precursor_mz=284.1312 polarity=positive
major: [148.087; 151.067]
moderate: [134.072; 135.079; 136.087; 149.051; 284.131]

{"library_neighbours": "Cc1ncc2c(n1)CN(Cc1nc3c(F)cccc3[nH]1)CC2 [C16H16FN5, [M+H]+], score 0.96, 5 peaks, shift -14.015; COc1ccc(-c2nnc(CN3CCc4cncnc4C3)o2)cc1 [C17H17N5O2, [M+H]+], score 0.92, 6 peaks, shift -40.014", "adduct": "[M+H]+", "neutral_mass": "283.1233", "candidate_formulas": "C15H14FN5 (+2.1 ppm), C7H18FN7O2S (+4.4 ppm), C9H19ClFN5O2 (+9.9 ppm); 22 CHNOPSFCl formulas within 10 ppm", "formula": "C15H14FN5", "fragments": "151.067 C8H8FN2+, 148.087 C8H10N3+, 134.072 C7H8N3+", "name": "4-fluoro-2-({5H,6H,7H,8H-pyrido[3,4-d]pyrimidin-7-yl}methyl)-1H-1,3-benzodiazole", "smiles": "Fc1cccc2[nH]c(CN3CCc4cncnc4C3)nc12", "instrument": "Bruker timsTOF Pro 2", "collision_energy": "20 eV", "ccs": "169.5"}
